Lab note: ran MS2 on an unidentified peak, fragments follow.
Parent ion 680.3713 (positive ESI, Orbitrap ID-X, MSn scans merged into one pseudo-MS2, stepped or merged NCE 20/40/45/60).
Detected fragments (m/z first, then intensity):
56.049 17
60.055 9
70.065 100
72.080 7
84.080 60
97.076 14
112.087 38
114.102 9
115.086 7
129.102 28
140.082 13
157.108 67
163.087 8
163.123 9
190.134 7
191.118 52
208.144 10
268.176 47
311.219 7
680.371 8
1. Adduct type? [M+H]+
2. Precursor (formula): C30H50N9O9+
3. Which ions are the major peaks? 268.176 C12H22N5O2+; 157.108 C6H13N4O+; 129.102 C6H13N2O+; 112.087 C5H10N3+; 97.076 C5H9N2+; 84.080 C5H10N+; 70.065 C4H8N+; 56.049 C3H6N+
4. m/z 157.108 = C6H13N4O+
5. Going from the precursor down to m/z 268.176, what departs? C18H28N4O7
6. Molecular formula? C30H49N9O9
7. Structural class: Amino acids, peptides, and analogues
8. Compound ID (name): Thymopentin
9. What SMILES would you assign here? CC(C)C(NC(=O)C(CC(=O)O)NC(=O)C(CCCCN)NC(=O)C(N)CCCN=C(N)N)C(=O)NC(Cc1ccc(O)cc1)C(=O)O
